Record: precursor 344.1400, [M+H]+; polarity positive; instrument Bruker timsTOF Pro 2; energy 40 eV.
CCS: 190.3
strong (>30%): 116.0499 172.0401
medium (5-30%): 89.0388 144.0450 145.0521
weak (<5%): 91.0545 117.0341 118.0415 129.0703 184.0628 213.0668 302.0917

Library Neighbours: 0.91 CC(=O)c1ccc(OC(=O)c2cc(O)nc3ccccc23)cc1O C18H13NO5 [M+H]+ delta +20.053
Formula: C21H17N3O2
Fragments: 172.0401 C10H6NO2+, 145.0521 C9H7NO+, 144.0450 C9H6NO+, 116.0499 C8H6N+, 89.0388 C7H5+
Diagnostic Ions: 91.0545 = benzyl/tropylium
Rdbe: 15
Groups: amide; nitrile; benzene ring
Smiles: C=CCN(Cc1ccc(C#N)cc1)C(=O)c1ccc(-c2cnco2)cc1
